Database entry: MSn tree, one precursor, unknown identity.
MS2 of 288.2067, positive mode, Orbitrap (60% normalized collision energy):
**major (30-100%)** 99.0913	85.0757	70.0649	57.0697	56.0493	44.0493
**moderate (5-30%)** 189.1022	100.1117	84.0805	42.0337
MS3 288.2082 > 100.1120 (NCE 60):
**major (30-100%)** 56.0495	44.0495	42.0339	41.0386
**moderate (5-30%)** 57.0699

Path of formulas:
C17H26N3O+ -(C11H12N2O)-> C6H14N+
Adduct: [M+H]+
Formula: C17H25N3O
Smiles: CC(C)CN1CCN(CCOc2cccc(C#N)c2)CC1
